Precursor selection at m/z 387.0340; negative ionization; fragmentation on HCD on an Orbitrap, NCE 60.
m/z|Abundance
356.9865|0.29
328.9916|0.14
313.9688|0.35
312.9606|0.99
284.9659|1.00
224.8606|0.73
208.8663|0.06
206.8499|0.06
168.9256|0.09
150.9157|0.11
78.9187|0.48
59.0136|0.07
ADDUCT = [M-H]-
NEUTRAL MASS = 388.0423
PRECURSOR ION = C18H16BrN2O3-
FRAGMENTS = 356.9865 C16H10BrN2O3-; 328.9916 C15H10BrN2O2-; 78.9187 Br-
DIAGNOSTIC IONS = 78.9187 = bromide
FORMULA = C18H17BrN2O3
RDBE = 11
GROUPS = methoxy; aniline nitrogen; benzene ring; pyridine; aryl bromide
NAME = SGC-GAK-1
SMILES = c1cc2nccc(Nc3cc(OC)c(OC)c(OC)c3)c2cc1Br
